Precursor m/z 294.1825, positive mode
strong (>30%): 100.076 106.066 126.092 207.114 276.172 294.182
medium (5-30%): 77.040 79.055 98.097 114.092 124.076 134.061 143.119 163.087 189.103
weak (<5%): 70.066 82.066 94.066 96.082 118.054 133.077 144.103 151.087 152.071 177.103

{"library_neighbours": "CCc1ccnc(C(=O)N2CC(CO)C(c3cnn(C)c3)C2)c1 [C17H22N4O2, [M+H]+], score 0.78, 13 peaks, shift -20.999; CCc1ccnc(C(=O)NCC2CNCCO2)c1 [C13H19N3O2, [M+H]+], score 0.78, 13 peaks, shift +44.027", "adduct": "[M+H]+", "neutral_mass": "293.1739", "formula": "C15H23N3O3", "fragments": "276.172 C15H22N3O2+; 207.114 C11H15N2O2+; 163.087 C9H11N2O+; 143.119 C7H15N2O+; 134.061 C8H8NO+; 126.092 C7H12NO+; 106.066 C7H8N+; 100.076 C5H10NO+", "rdbe": "6", "smiles": "CCc1ccnc(C(=O)NCC(O)CN2CCOCC2)c1", "instrument": "Bruker timsTOF Pro 2", "collision_energy": "20/40/60 eV combined", "ccs": "170.8"}
